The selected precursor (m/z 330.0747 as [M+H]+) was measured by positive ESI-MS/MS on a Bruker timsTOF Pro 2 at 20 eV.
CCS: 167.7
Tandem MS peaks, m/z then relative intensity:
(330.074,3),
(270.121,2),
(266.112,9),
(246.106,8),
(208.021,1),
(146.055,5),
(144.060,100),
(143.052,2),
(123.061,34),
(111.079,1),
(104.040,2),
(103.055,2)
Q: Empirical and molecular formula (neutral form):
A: C13H16FN3O2S2
Q: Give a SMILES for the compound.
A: CC(c1ccccc1F)S(=O)(=O)Cc1nsc(N(C)C)n1
Q: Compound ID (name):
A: 3-{[1-(2-fluorophenyl)ethanesulfonyl]methyl}-N,N-dimethyl-1,2,4-thiadiazol-5-amine
